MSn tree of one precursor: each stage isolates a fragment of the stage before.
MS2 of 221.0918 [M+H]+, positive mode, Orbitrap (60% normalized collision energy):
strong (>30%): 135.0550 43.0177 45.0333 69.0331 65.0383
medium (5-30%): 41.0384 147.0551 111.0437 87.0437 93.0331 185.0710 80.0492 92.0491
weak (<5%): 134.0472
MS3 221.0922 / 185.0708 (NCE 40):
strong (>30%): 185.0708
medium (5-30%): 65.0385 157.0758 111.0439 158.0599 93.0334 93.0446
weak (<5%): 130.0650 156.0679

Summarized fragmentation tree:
C11H13N2O3+, minus H4O2 gives C11H9N2O+
FORMULA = C11H12N2O3
SMILES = O=C(O)CCCNc1nc2ccccc2o1
